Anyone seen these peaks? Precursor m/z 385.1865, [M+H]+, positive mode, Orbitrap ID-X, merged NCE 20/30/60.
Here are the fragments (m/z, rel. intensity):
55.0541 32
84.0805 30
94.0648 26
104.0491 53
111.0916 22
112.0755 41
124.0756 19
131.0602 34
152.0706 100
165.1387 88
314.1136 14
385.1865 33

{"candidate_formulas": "C20H24N4O4 (-1.4 ppm), C17H30F2O5S (+2.7 ppm), C14H29ClN4O6 (+4.3 ppm); 42 CHNOPSFCl formulas within 5 ppm", "formula": "C20H24N4O4", "fragments": "165.1387 C10H17N2+; 152.0706 C8H10NO2+; 131.0602 C8H7N2+; 112.0755 C6H10NO+; 104.0491 C7H6N+; 94.0648 C6H8N+; 84.0805 C5H10N+; 55.0541 C4H7+", "groups": "amide; benzene ring; piperidine", "smiles": "c1cccc(-c2nn(CC(=O)N3CCCC(C(=O)NCC4CC4)C3)c(=O)o2)c1"}
